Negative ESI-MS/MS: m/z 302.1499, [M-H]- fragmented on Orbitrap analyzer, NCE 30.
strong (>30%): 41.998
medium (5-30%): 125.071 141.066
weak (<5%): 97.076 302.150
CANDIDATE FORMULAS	C10H22N7O2P (-0.3 ppm), C9H18FN9O2 (+1.4 ppm), C16H24ClF2N (+2.1 ppm), C16H21N3O3 (-3.7 ppm), C14H20F3N3O (+4.4 ppm); 11 CHNOPSFCl formulas within 5 ppm
FORMULA	C16H21N3O3
NAME	N-[4-(4-ethoxy-3-methylphenyl)-1,2,5-oxadiazol-3-yl]pentanamide
SMILES	CCCCC(=O)Nc1nonc1-c1ccc(OCC)c(C)c1
